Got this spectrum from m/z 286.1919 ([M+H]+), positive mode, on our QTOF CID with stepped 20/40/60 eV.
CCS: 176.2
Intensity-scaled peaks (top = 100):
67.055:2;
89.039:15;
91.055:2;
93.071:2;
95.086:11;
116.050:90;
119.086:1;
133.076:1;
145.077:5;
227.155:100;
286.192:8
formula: C17H23N3O
smiles: N#Cc1ccc(CNC(CC(N)=O)C2CCCCC2)cc1
